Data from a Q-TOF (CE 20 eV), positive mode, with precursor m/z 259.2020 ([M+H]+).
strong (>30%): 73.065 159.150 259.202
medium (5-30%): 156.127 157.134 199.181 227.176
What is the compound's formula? C13H26N2O3. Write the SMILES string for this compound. CCC(CO)N1CCN(C(=O)C(C)(C)OC)CC1.
